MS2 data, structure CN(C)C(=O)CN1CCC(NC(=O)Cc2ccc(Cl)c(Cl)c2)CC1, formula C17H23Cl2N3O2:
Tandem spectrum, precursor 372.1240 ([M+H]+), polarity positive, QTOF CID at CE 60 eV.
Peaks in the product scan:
strong (>30%): 158.977
medium (5-30%): 70.066 256.029
weak (<5%): 96.081 123.000
Collision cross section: 194.5
